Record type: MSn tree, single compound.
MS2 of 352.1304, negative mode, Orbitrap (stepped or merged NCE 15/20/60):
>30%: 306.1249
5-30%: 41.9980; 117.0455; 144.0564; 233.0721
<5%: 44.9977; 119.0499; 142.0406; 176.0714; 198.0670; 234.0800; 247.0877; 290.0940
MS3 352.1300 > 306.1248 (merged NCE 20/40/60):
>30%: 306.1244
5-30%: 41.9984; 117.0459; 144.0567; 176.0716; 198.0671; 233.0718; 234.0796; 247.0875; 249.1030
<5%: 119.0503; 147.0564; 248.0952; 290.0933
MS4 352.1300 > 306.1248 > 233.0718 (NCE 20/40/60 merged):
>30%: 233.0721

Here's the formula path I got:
C19H18N3O4- -(CH2O2)-> C18H16N3O2- -(C3H7NO)-> C15H9N2O-
Ionized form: [M+HCOO]-. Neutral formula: C18H17N3O2. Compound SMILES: COc1ccc(C2Nc3ccccc3NC3=C2C(=O)NC3)cc1.
